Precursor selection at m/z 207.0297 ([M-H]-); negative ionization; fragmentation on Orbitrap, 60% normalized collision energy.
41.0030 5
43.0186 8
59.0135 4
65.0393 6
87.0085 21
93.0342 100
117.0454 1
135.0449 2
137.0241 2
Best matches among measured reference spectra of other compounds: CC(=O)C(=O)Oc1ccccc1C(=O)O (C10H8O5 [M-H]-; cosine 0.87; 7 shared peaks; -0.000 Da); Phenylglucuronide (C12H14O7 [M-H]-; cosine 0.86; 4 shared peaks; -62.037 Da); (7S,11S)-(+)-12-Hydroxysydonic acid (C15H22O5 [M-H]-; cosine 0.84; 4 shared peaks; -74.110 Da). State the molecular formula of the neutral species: C10H8O5. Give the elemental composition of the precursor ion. C10H7O5-. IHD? 7. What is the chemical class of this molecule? Benzenoids > Benzene and substituted derivatives > Phenoxyacetic acid derivatives. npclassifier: Shikimates and Phenylpropanoids > Phenolic acids (C6-C1). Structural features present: carboxylic acid; benzene ring. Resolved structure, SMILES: C=C(Oc1cccc(C(=O)O)c1)C(=O)O. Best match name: 3-[(1-Carboxyvinyl)oxy]benzoic acid.
